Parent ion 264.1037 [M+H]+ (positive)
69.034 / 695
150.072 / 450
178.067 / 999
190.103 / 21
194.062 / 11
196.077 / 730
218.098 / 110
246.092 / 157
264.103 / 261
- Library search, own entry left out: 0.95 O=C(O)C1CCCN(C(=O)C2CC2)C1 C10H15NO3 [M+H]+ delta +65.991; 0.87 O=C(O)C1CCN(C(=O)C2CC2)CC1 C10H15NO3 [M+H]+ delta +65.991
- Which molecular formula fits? C14H14FNO3
- Write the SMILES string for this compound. O=C(O)C1Cc2cc(F)ccc2N(C(=O)C2CC2)C1
- Instrument: Bruker timsTOF Pro 2
- Collision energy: 20 eV
- CCS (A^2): 153.7
